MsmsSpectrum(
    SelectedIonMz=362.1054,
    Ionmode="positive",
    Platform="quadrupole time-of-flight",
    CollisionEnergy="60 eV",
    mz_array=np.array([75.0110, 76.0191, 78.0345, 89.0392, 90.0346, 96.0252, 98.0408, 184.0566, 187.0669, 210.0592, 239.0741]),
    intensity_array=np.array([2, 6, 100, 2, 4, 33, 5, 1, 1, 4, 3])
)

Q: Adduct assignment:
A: [M+H]+
Q: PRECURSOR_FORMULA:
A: C19H13FN5O2+
Q: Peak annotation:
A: 98.0408 C5H5FN+; 96.0252 C5H3FN+
Q: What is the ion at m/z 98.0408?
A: C5H5FN+
Q: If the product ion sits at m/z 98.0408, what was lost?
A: C14H8N4O2
Q: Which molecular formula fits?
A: C19H12FN5O2
Q: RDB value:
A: 16
Q: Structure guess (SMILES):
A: O=C(Nc1ccccc1-c1noc(-c2ncccc2F)n1)c1ccccn1
Q: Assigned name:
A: N-{2-[5-(3-fluoropyridin-2-yl)-1,2,4-oxadiazol-3-yl]phenyl}pyridine-2-carboxamide
